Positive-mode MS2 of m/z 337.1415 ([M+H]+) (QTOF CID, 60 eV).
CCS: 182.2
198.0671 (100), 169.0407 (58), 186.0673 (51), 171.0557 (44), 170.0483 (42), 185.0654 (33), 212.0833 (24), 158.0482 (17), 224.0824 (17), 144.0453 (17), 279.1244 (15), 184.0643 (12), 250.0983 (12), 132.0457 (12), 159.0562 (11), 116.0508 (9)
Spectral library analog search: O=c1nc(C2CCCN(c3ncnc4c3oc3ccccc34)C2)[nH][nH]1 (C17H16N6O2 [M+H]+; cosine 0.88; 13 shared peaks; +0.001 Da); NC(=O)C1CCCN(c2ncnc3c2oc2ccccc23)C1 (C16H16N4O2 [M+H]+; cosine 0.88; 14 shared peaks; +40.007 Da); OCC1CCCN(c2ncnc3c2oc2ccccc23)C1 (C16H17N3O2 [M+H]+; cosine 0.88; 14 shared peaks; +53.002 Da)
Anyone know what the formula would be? C17H16N6O2
Assigned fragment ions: 212.0833 C12H10N3O+; 198.0671 C11H8N3O+; 186.0673 C10H8N3O+; 171.0557 C10H7N2O+; 169.0407 C10H5N2O+
What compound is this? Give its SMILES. O=c1nc(C2CCN(c3ncnc4c3oc3ccccc34)CC2)[nH][nH]1
